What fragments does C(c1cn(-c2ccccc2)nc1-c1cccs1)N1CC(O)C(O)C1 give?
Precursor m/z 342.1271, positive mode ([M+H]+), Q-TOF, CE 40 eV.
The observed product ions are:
{"mz_array": [104.050,130.065,136.022,195.092,205.076,206.084,212.053,222.037,223.044,224.041,237.048,238.056,239.064,241.061],
 "intensity_array": [8,12,20,9,14,26,4,4,5,6,5,12,100,8]}
